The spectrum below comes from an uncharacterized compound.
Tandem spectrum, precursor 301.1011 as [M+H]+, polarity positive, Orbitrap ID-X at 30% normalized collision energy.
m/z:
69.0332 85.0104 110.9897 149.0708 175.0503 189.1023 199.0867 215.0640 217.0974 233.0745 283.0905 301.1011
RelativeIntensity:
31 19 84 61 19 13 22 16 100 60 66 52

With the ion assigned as [M+H]+, the free molecule has mass 301.1011 - 1.0073 = 300.0938.
Tolerance 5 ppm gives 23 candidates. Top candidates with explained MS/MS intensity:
C7H18FN6O2PS +1.5 ppm, 100%
C13H17FN2O3S -1.9 ppm, 92%
C16H16N2O2S +1.9 ppm, 100%
C8H20N4O4S2 +4.1 ppm, 68%
Equal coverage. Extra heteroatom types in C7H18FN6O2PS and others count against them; C16H16N2O2S stands (+1.9 ppm, RDBE 10).
Interpreting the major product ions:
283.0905 C16H15N2OS+, loss of water (H2O)
233.0745 C12H13N2OS+, loss of C4H4O
217.0974 C12H13N2O2+, loss of C4H4S
199.0867 C12H11N2O+, loss of C4H6OS
149.0708 C8H9N2O+, loss of C8H8OS
110.9897 C5H3OS+, loss of C11H14N2O
69.0332 C4H5O+, loss of C12H12N2OS
Substructures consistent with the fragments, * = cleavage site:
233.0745 *Nc1cccc(NC(=O)c2cccs2)c1C
217.0974 *C(=O)Nc1cccc(NC(=O)C2CC2)c1C
110.9897 *C(=O)c1cccs1
69.0332 *C(=O)C1CC1
Formula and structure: C16H16N2O2S; C1CC1C(=O)Nc1cccc(NC(=O)c2cccs2)c1C
